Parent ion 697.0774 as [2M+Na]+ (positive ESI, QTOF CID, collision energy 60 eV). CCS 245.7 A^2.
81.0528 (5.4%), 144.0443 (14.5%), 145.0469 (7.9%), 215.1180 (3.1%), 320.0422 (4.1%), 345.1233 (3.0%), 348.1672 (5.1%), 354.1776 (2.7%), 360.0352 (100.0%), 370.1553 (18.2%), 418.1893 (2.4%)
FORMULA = C15H15NO4S2
GROUPS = carboxylic acid; sulfonamide; benzene ring; pyrrolidine; thiophene
SMILES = O=C(O)C1CC2CCC1N2S(=O)(=O)c1csc2ccccc12
